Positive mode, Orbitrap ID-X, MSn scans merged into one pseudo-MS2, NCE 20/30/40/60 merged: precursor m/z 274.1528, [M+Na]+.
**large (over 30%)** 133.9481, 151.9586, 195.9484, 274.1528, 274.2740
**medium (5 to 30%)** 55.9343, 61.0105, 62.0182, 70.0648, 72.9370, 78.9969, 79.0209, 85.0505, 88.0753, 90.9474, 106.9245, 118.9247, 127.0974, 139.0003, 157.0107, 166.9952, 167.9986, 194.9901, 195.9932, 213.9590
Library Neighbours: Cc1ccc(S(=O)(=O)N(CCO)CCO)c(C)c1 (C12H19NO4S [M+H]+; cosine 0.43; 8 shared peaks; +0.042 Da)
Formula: C13H21N3O2
Fragments: 88.0753 C4H10NO+; 70.0648 C4H8N+
Smiles: C(=O)(NCC1CCCCO1)c1ccn(C(C)C)n1
